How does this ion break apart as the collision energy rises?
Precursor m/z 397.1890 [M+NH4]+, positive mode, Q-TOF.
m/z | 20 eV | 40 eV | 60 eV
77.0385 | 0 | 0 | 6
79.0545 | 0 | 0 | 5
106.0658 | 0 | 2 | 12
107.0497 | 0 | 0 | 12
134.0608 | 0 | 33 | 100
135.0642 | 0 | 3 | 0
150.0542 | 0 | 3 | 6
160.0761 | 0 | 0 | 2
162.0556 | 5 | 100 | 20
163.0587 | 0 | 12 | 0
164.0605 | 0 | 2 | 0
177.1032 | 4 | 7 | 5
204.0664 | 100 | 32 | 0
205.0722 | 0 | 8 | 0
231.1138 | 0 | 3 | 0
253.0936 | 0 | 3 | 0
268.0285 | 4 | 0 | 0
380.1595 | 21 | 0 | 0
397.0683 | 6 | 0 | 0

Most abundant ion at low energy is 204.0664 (C11H10NO3+); at high energy it is 134.0608 (C8H8NO+).
Q: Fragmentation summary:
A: 380.1595 C21H22N3O4+, 204.0664 C11H10NO3+, 162.0556 C9H8NO2+, 134.0608 C8H8NO+, 107.0497 C7H7O+, 106.0658 C7H8N+
Q: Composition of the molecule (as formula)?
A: C21H21N3O4
Q: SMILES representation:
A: O=C(CCN1C(=O)COc2ccccc21)Nc1cccc(N2CCCC2=O)c1
Q: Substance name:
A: 3-(3-oxo-3,4-dihydro-2H-1,4-benzoxazin-4-yl)-N-[3-(2-oxopyrrolidin-1-yl)phenyl]propanamide
